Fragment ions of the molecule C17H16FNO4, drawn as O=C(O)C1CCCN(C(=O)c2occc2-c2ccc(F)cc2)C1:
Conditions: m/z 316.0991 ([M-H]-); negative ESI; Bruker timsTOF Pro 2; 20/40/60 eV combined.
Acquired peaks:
316.0995;32% C17H15FNO4-
272.1094;28% C16H15FNO2-
161.0414;100% C10H6FO-
135.0257;19%
133.0460;7% C9H6F-
